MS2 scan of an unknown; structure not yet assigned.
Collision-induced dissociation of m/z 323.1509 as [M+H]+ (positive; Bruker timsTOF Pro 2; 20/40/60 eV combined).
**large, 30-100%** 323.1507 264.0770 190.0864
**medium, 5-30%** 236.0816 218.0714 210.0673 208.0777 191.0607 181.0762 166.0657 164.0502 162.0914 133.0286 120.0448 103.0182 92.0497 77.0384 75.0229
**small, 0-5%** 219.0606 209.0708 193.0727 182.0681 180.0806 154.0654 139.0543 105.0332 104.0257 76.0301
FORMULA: C18H18N4O2
SMILES: CCCNC(=O)c1cccc(C(=O)Nc2cccc3cn[nH]c23)c1
